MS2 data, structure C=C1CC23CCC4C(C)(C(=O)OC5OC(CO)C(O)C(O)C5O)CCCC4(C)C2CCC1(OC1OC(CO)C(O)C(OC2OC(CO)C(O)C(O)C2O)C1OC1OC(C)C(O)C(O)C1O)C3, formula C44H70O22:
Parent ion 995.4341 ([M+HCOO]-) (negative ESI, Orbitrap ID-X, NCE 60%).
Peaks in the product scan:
59.0132; 9.8
71.0132; 14.5
85.0288; 10.6
89.0237; 6.1
101.0237; 13.5
112.0159; 8.1
113.0237; 13.6
317.2109; 100.0
413.2325; 17.9
461.2532; 7.7
479.2644; 31.2
625.3215; 6.1
